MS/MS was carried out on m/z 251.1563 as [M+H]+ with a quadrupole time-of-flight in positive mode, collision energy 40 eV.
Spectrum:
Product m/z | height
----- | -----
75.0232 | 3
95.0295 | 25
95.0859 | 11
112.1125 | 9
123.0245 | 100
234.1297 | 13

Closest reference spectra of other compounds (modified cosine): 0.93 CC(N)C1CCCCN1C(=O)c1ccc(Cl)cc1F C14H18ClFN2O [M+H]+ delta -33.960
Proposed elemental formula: C14H19FN2O
Which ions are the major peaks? 234.1297 C14H17FNO+, 123.0245 C7H4FO+, 112.1125 C7H14N+, 95.0859 C7H11+, 95.0295 C6H4F+
Please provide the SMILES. CC1CCCN(C(=O)c2ccc(F)cc2)C1CN
